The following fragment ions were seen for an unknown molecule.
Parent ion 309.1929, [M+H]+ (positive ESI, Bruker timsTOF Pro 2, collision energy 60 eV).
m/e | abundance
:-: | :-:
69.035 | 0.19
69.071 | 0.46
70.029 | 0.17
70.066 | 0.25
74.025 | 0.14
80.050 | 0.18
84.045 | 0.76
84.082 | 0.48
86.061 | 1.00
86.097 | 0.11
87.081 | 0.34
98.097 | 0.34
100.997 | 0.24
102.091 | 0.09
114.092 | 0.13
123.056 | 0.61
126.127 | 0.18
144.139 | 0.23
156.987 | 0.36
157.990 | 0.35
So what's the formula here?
C15H24N4O3
Does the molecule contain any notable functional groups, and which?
urea
Structure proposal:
CC(C)C1CN(C(=O)NCc2noc(C3CC3)n2)CCCO1
